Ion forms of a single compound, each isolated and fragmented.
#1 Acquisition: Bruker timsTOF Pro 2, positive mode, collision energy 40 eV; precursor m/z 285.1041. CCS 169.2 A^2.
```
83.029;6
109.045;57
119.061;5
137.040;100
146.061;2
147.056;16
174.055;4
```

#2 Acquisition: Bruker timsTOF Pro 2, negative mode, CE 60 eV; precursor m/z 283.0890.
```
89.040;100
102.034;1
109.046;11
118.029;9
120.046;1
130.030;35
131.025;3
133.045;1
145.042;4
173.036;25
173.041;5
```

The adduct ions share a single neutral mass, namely 284.0968 from 285.1041 as [M+H]+; 284.0963 from 283.0890 as [M-H]-.
{"formula": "C16H13FN2O2", "fragments": "from the [M+H]+ precursor, 147.056 C8H7N2O+, 137.040 C8H6FO+, 109.045 C7H6F+", "smiles": "Cc1ccc(C(=O)Nc2ccc3c(c2)CC(=O)N3)cc1F", "name": "3-fluoro-4-methyl-N-(2-oxo-2,3-dihydro-1H-indol-5-yl)benzamide"}
